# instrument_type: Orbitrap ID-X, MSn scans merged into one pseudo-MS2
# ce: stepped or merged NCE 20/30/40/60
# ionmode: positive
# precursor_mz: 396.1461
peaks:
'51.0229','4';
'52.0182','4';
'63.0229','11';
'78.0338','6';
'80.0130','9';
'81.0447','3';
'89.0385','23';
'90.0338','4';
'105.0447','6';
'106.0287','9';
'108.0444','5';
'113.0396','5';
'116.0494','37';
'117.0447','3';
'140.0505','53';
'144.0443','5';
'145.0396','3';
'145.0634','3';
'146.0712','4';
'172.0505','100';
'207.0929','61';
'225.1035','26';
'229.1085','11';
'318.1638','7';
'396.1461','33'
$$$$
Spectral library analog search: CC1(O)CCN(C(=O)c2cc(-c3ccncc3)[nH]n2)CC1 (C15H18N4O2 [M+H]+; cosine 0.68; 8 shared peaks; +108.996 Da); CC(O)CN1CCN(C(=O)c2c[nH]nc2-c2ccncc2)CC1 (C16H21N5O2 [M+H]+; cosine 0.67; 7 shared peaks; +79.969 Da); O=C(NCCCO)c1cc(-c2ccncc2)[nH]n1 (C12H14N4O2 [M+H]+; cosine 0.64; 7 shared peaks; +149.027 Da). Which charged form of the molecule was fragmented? [M+H]+. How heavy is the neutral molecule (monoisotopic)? 395.1394. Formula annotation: C20H18FN5O3. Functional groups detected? amide; methoxy; benzene ring; pyridine; pyrazole; aryl fluoride. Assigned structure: COc1ccc(C2=NOC(CNC(=O)c3cn[nH]c3-c3ccncc3)C2)cc1F.
